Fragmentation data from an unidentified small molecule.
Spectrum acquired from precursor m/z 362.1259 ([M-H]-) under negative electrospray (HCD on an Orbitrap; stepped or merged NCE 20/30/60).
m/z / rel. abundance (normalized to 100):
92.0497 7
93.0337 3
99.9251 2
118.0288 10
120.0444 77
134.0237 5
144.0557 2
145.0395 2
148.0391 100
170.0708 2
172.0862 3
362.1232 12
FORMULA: C19H17N5O3
SMILES: Cn1nc(-c2cccnc2)cc1CNC(=O)Cn1c(=O)oc2ccccc21
